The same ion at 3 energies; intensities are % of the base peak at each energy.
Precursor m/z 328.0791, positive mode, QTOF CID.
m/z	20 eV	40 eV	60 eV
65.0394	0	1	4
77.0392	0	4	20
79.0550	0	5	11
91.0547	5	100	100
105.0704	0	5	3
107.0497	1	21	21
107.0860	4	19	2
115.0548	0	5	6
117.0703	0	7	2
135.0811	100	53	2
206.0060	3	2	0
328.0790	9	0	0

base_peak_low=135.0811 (C9H11O+); base_peak_high=91.0547 (C7H7+)
ADDUCT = [M+H]+
FRAGMENTS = 135.0811 C9H11O+; 107.0860 C8H11+; 107.0497 C7H7O+; 91.0547 C7H7+; 79.0550 C6H7+; 77.0392 C6H5+
FORMULA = C13H17N3O3S2
SMILES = CCOc1ccccc1CNc1nc(C)c(S(N)(=O)=O)s1
